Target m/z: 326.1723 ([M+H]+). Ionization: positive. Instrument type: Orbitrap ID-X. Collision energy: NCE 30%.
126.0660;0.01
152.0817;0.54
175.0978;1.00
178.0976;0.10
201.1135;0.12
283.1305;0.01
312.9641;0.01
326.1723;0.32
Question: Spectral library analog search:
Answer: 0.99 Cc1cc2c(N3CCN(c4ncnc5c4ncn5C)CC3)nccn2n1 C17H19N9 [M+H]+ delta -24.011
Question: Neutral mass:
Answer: 325.1651
Question: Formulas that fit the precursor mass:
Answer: C16H19N7O (-0.3 ppm), C16H27N3S2 (+1.2 ppm), C15H29ClFNOS (+2.4 ppm), C15H32ClNS2 (-4.4 ppm); 17 CHNOPSFCl formulas within 5 ppm
Question: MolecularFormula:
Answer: C16H19N7O
Question: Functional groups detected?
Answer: methoxy, piperazine, pyrazole, pyrimidine
Question: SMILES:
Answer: COc1ccnc(N2CCN(c3nccn4nc(C)cc34)CC2)n1
